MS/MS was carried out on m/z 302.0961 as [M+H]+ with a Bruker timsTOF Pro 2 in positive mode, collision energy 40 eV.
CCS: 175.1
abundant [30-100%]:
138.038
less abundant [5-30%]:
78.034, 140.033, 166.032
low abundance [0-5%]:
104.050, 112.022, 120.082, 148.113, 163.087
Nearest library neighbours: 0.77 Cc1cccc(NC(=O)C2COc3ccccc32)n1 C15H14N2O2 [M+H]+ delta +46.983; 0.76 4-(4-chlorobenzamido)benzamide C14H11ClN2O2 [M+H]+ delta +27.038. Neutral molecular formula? C15H15N3O2S. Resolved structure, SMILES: CC(Sc1ccccn1)C(=O)Nc1ccc(C(N)=O)cc1.
